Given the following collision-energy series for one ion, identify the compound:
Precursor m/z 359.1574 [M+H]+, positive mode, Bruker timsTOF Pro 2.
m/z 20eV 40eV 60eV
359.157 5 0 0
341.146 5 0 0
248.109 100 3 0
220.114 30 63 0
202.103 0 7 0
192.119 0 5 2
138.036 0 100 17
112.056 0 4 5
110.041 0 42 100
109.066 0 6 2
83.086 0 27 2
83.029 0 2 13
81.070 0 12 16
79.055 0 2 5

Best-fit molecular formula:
C20H20F2N2O2
Propose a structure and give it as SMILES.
O=C(Nc1ccc(F)cc1)C1CCC(C(=O)Nc2ccc(F)cc2)CC1
